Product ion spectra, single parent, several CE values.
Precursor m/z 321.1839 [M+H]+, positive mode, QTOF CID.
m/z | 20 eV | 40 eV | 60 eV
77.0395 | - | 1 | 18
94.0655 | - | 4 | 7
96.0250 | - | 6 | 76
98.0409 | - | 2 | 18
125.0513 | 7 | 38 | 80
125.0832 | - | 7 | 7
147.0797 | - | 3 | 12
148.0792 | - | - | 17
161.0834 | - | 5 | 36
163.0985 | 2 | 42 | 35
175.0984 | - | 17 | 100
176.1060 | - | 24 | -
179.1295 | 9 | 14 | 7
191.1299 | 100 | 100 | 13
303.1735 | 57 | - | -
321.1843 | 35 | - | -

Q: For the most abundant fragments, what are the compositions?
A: 303.1735 C15H20FN6+; 179.1295 C9H15N4+; 176.1060 C11H14NO+; 125.0513 C6H6FN2+; 98.0409 C5H5FN+; 96.0250 C5H3FN+
Q: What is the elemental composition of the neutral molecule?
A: C15H21FN6O
Q: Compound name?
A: (1R,2R,4S)-4-[5-(dimethylamino)-4H-1,2,4-triazol-3-yl]-2-{[(5-fluoropyridin-2-yl)amino]methyl}cyclopentan-1-ol
Q: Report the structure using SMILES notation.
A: CN(C)c1nnc(C2CC(O)C(CNc3ccc(F)cn3)C2)[nH]1
